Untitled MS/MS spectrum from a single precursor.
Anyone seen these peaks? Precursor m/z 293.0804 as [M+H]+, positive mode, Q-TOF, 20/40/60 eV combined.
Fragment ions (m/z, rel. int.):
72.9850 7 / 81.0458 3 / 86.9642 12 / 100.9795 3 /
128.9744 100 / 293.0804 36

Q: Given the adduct [M+H]+, what is the neutral mass? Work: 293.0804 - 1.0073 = 292.0731 Da.
58 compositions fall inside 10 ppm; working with C13H13ClN4O2 (+1.4 ppm; RDBE 9).
Annotated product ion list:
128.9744 C5H2ClO2+, loss of C8H12N4
72.9850 C3H2Cl+, loss of C10H12N4O2
The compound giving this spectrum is 2-[4-(2-chlorofuran-3-carbonyl)piperazin-1-yl]pyrazine, C13H13ClN4O2, SMILES c1coc(Cl)c1C(=O)N1CCN(c2cnccn2)CC1.
